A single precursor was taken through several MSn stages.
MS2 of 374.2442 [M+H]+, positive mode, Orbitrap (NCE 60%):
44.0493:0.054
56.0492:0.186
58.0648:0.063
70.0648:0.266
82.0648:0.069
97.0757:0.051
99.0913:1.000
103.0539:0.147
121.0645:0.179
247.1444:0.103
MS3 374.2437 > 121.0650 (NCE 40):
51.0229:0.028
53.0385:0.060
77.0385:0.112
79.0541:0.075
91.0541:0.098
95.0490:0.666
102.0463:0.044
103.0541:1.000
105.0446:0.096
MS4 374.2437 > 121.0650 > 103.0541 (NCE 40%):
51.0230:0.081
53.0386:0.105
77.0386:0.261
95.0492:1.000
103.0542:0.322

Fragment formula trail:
C21H32N3O3+ -(C13H23N3O2)-> C8H9O+ -(H2O)-> C8H7+
{"formula": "C21H31N3O3", "smiles": "OC(Cc1ccccc1)C(=O)N1CCN(CC(=O)N2CCCCCC2)CC1"}
